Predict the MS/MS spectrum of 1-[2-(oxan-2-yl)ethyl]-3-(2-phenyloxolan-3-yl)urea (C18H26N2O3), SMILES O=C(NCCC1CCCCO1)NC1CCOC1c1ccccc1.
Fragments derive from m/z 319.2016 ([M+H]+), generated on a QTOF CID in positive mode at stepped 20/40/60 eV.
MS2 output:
# mid
95.086 [C7H11+],111.081 [C7H11O+],113.096 [C7H13O+],115.054 [C9H7+],117.070 [C9H9+],118.067,127.054 [C10H7+],128.062 [C10H8+],130.123 [C7H16NO+],134.097 [C9H12N+],146.097 [C10H12N+],156.102 [C8H14NO2+]
# high
91.054 [C7H7+],129.070 [C10H9+],164.108 [C10H14NO+],319.202 [C18H27N2O3+]
